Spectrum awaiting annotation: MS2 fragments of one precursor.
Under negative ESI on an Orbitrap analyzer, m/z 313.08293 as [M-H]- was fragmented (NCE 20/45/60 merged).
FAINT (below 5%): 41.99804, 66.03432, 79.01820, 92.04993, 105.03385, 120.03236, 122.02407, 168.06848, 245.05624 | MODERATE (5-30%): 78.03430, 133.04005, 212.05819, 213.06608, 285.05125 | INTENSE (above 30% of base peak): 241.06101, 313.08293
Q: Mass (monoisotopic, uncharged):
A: 314.0903
Q: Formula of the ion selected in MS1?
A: C16H13N2O5-
Q: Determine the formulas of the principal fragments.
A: 285.05125 C14H9N2O5-, 241.06101 C13H9N2O3-, 213.06608 C12H9N2O2-
Q: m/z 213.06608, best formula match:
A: C12H9N2O2-
Q: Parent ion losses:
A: C2H4 (ethylene) to 285.05125
Q: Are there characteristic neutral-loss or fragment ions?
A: 41.99804 = cyanate
Q: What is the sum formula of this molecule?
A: C16H14N2O5
Q: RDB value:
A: 11
Q: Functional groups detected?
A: ester; benzene ring; pyrazole
Q: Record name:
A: ethyl 3-hydroxy-5-methyl-6-oxo-1-phenyl-1,6-dihydropyrano[2,3-c]pyrazole-4-carboxylate
Q: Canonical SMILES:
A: CCOC(=O)c1c(C)c(=O)oc2c1c(=O)[nH]n2-c1ccccc1
